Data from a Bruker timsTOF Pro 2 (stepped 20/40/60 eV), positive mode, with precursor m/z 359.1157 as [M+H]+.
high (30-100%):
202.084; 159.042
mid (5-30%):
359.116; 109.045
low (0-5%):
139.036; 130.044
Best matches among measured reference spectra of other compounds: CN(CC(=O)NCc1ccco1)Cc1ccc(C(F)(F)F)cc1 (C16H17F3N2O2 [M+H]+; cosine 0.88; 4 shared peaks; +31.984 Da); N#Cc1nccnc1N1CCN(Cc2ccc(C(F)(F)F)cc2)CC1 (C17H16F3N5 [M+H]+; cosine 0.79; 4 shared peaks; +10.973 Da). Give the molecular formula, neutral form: C15H17F3N4OS. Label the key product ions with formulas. 202.084 C10H11F3N+; 159.042 C8H6F3+; 109.045 C7H6F+. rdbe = 8. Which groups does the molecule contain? amide, tertiary amine, benzene ring, trifluoromethyl. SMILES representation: CN(CC(=O)Nc1nnc(CC)s1)Cc1ccc(C(F)(F)F)cc1.
